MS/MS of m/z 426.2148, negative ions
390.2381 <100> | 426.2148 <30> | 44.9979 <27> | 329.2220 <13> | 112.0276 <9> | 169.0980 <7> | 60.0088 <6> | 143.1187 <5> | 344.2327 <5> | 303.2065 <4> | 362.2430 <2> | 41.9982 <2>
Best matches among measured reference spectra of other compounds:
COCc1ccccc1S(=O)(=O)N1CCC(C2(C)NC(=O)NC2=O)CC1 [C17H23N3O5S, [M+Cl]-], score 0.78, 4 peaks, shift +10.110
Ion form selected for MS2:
[M+Cl]-
What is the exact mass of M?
391.2471
What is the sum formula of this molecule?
C21H33N3O4
State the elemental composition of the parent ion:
C21H33ClN3O4-
Formula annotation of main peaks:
390.2381 C21H32N3O4-; 329.2220 C20H29N2O2-; 169.0980 C8H13N2O2-; 60.0088 CH2NO2-; 44.9979 CHO2-
Which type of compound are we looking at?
Organic acids and derivatives > Peptidomimetics > Hybrid peptides
Any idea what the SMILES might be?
CNC(=O)C(NC(=O)C(CCCc1ccccc1)C(C)N(O)C=O)C(C)(C)C
Instrument:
Orbitrap ID-X, MSn scans merged into one pseudo-MS2
Energy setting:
NCE 15/20/40/60 merged
